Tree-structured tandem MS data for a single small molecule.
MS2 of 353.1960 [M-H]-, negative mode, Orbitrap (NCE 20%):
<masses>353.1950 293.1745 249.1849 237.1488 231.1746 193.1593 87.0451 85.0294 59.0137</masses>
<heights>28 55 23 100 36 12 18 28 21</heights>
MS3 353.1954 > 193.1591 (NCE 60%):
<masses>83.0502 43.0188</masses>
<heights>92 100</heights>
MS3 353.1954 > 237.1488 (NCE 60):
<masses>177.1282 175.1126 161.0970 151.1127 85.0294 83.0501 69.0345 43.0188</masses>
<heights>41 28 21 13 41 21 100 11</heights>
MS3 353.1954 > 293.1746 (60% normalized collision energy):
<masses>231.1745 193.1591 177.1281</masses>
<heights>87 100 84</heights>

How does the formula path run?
C19H29O6- -(C6H8O5)-> C13H21O-
C19H29O6- -(C5H8O3)-> C14H21O3-
C19H29O6- -(C2H4O2)-> C17H25O4-
formula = C19H30O6
smiles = CC(=O)OC1C(O)C(C)(O)C(C=CC(=O)O)C2(C)CCCC(C)(C)C12
